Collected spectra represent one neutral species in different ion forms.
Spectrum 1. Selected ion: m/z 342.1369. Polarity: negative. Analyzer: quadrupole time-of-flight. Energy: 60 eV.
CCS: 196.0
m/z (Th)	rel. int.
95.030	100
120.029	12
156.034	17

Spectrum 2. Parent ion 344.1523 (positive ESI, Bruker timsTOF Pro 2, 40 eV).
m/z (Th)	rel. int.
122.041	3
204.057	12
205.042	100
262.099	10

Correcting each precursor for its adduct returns 343.1442 from 342.1369 as [M-H]-, 343.1450 from 344.1523 as [M+H]+.
{"formula": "C17H18FN5O2", "fragments": "from the [M+H]+ precursor, 262.099 C13H13FN3O2+, 205.042 C10H6FN2O2+, 204.057 C10H7FN3O+", "smiles": "Cc1nccn1CCCNC(=O)c1nn(-c2ccccc2F)cc1O"}
